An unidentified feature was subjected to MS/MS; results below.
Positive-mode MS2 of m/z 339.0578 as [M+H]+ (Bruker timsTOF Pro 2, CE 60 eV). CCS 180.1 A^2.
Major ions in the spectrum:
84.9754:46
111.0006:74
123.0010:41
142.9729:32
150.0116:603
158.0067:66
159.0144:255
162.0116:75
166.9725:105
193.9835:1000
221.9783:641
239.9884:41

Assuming [M+H]+, what neutral mass results? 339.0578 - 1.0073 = 338.0505 Da.
Accurate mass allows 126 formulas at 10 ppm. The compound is C15H15ClN2O3S (+3.9 ppm, 9 rings plus double bonds).
How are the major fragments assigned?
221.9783 C10H5ClNOS+, loss of C5H11NO2
193.9835 C9H5ClNS+, loss of C6H11NO3
159.0144 C9H5NS+, loss of C6H11ClNO3
158.0067 C9H4NS+, loss of C6H12ClNO3
123.0010 C5H3N2S+, loss of C10H13ClO3
111.0006 C4H3N2S+, loss of C11H13ClO3
Structural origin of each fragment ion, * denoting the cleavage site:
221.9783 *C(=O)c1csc(-c2ccc(Cl)cc2)n1
193.9835 *c1csc(-c2ccc(Cl)cc2)n1
159.0144 *c1ccc(-c2nc(*)cs2)cc1
158.0067 *c1ccc(-c2nc(*)cs2)cc1
The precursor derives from 3-{[2-(4-chlorophenyl)-1,3-thiazol-4-yl]formamido}-2-methylbutanoic acid (C15H15ClN2O3S), SMILES CC(NC(=O)c1csc(-c2ccc(Cl)cc2)n1)C(C)C(=O)O.
